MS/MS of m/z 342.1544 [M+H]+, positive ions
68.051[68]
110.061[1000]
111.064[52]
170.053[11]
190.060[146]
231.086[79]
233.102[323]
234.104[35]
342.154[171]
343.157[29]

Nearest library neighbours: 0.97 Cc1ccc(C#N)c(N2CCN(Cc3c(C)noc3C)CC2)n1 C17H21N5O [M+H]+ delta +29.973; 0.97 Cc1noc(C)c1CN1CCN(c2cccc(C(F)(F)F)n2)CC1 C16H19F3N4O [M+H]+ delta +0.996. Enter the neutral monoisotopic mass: 341.1463. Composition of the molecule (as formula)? C15H18F3N5O. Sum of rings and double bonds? 8. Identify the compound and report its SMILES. Cc1noc(C)c1CN1CCN(c2nccc(C(F)(F)F)n2)CC1. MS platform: Bruker timsTOF Pro 2. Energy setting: stepped 20/40/60 eV. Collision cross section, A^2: 181.6.
